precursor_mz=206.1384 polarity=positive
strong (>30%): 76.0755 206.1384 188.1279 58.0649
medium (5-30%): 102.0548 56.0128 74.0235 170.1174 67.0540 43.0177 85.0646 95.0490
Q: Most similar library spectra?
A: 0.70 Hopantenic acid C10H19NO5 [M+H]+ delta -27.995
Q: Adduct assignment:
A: [M+H]+
Q: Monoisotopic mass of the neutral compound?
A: 205.1314
Q: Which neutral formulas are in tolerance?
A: C9H19NO4 (-1.4 ppm)
Q: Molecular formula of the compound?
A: C9H19NO4
Q: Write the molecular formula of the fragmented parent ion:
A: C9H20NO4+
Q: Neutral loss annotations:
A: H2O (water) to 188.1279
Q: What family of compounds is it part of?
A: Fatty Acyls / Fatty amides
Q: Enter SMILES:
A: CC(C)(CO)C(O)C(=O)NCCCO
Q: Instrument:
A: Orbitrap ID-X, MSn scans merged into one pseudo-MS2
Q: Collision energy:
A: merged NCE 20/30/40/60
